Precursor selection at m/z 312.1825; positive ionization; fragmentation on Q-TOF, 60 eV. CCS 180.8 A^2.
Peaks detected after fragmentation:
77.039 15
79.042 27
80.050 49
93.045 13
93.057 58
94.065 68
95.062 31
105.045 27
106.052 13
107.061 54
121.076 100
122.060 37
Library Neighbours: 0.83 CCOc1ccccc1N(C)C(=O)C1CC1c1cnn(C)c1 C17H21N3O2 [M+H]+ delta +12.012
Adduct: [M+H]+
Neutral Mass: 311.1746
Candidate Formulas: C9H23ClFN9 (+1.0 ppm), C17H21N5O (+2.0 ppm), C14H27F2NO2S (+7.0 ppm), C10H26N5O4P (+9.6 ppm), C15H31Cl2NO (-9.8 ppm); 21 CHNOPSFCl formulas within 10 ppm
Formula: C17H21N5O
Fragments: 121.076 C7H9N2+; 94.065 C6H8N+; 93.057 C6H7N+
Smiles: Cn1cc(C2CC2C(=O)N2CCN(c3ccncc3)CC2)cn1
